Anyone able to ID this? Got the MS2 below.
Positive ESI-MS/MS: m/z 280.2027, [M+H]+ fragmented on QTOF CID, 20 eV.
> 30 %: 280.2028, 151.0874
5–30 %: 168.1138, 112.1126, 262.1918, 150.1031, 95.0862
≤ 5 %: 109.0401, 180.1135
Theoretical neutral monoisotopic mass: 279.1947. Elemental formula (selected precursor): C15H26N3O2+. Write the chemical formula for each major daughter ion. 168.1138 C8H14N3O+, 151.0874 C8H11N2O+, 112.1126 C7H14N+. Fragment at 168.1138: C8H14N3O+. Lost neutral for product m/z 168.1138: C7H12O. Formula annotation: C15H25N3O2. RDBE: 5. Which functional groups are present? amide; alcohol; pyrazole. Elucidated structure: Cc1cc(C(=O)NCC2(CCO)CCC2)nn1C(C)C.
